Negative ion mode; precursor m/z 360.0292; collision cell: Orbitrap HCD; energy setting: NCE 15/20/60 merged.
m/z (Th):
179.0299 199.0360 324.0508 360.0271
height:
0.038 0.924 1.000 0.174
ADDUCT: [M+Cl]-
CANDIDATE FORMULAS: C18H7N5O2 (-0.5 ppm), C18H15NOS2 (+0.9 ppm), C9H19Cl2F2N3OS (+1.2 ppm), C15H11ClF3N3 (+1.4 ppm); 38 CHNOPSFCl formulas within 5 ppm
FORMULA: C15H11ClF3N3
FRAGMENTS: 324.0508 C15H10ClF3N3-
GROUPS: benzene ring; imidazole; trifluoromethyl; aryl chloride
SMILES: Nc1nc2cc(C(F)(F)F)ccc2n1Cc1ccc(Cl)cc1
